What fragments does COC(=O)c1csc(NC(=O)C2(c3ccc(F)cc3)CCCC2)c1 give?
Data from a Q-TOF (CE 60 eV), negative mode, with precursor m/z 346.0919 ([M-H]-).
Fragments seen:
strong (>30%): 95.9912
medium (5-30%): 155.0042 114.9856 80.9842 80.9805
weak (<5%): 155.0075 124.9934
Collision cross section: 185.5
